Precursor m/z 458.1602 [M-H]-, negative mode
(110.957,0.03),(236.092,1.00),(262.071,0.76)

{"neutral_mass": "459.1682", "candidate_formulas": "C27H25NO6 (-1.5 ppm), C19H32ClF2NO5S (+3.7 ppm), C24H26FNO7 (-4.0 ppm), C15H31ClFN7O2S2 (+4.7 ppm); 104 CHNOPSFCl formulas within 5 ppm", "formula": "C27H25NO6", "name": "Fmoc-DOPA(acetonide)-OH", "smiles": "c12ccccc1C(COC(=O)NC(Cc1ccc3c(c1)OC(C)(C)O3)C(=O)O)c1ccccc1-2", "instrument": "Orbitrap ID-X", "collision_energy": "15% (normalized)"}
